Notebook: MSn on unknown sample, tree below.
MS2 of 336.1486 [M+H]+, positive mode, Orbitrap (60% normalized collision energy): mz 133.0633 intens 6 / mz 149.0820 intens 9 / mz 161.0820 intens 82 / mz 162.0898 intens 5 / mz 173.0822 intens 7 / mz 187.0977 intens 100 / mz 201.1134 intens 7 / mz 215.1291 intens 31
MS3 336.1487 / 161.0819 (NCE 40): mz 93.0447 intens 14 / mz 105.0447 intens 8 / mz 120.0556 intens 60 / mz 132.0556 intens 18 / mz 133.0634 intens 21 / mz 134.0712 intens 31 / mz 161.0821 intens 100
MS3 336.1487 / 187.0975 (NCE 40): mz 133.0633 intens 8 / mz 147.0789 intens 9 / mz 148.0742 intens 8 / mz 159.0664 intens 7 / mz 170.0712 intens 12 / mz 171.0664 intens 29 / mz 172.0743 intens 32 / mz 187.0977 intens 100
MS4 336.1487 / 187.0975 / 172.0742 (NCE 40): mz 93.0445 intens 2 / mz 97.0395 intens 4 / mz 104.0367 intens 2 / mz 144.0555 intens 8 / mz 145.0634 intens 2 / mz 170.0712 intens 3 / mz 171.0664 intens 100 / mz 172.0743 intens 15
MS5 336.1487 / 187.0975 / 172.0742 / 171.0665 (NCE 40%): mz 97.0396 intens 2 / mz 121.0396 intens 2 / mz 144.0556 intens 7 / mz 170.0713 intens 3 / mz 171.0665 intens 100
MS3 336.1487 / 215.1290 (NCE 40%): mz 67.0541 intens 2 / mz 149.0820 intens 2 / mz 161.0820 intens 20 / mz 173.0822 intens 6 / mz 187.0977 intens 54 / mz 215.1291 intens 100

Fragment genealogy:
C15H22N5O2S+, minus C7H13NO2S gives C8H9N4+
C15H22N5O2S+, minus C5H11NO2S gives C10H11N4+, minus CH3 gives C9H8N4+, minus H gives C9H7N4+
C15H22N5O2S+, minus C3H7NO2S gives C12H15N4+
1. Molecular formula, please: C15H21N5O2S
2. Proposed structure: Cn1c(N2CCCC(NS(=O)(=O)C3CC3)C2)nc2cccnc21
